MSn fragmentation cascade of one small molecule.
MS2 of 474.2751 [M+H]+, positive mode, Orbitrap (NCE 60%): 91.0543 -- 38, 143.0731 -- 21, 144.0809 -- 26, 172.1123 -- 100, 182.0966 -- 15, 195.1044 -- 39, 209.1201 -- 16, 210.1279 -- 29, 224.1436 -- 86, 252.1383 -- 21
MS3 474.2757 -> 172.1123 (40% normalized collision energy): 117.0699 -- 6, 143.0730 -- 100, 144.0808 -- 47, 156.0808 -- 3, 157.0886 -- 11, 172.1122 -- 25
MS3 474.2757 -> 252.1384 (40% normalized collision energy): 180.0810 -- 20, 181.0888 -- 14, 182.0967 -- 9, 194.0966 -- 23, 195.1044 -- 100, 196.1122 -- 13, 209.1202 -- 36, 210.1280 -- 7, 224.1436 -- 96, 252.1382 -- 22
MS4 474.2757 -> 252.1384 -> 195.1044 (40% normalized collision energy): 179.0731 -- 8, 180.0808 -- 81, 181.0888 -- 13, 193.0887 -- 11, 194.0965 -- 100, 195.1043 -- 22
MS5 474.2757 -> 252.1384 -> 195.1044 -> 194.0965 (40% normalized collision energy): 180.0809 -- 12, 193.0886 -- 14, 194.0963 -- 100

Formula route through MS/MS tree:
C29H36N3O3+ -(C17H22N2O3)-> C12H14N+
C29H36N3O3+ -(C12H18N2O2)-> C17H18NO+ -(C3H5O)-> C14H13N+ -(H)-> C14H12N+
{"formula": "C29H35N3O3", "smiles": "CCc1cccc2c3c([nH]c12)C(CC)(CC(=O)NCC1CC(=O)N(Cc2ccccc2)C1)OCC3"}
